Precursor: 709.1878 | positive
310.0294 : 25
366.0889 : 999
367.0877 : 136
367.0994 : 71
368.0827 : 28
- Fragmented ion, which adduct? [2M+Na]+
- Which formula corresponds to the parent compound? C17H17N3O3S
- What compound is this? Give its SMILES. CCCCc1noc(CN2c3cccc4cccc(c34)S2(=O)=O)n1
- Instrument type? Bruker timsTOF Pro 2
- Which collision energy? 60 eV
- CCS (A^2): 248.2
